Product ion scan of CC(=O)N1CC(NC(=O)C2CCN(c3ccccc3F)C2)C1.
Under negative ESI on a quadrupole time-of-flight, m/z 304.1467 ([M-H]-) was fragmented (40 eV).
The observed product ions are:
110.0414	100	C6H5FN-
233.1099	59	C13H14FN2O-
178.0663	31
150.0720	23	C9H9FN-
84.0446	21	C4H6NO-
110.0609	19	C6H8NO-
83.0504	16	C5H7O-
158.0613	11	C10H8NO-
187.0858	10	C11H11N2O-
108.0446	10	C6H6NO-
67.0178	7	C4H3O-
187.0888	5
126.0584	5
133.0382	4
164.0873	3	C10H11FN-
187.1085	3
Collision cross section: 178.4
